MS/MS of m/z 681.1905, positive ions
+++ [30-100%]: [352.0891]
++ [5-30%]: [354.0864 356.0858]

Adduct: [2M+Na]+. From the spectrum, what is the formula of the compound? C17H16FN3OS. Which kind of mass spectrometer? Bruker timsTOF Pro 2. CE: 20/40/60 eV combined. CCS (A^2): 247.5.
